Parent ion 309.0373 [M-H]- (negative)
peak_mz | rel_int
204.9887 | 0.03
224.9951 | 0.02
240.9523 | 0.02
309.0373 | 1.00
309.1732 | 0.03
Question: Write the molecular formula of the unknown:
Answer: C13H14N2O3S2
Question: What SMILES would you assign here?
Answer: Cc1nc(C)c(S(=O)(=O)Nc2ccc3c(c2)COC3)s1
Question: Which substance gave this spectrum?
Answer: N-(1,3-dihydro-2-benzofuran-5-yl)-2,4-dimethyl-1,3-thiazole-5-sulfonamide
Question: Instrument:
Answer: Orbitrap ID-X
Question: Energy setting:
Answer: NCE 20
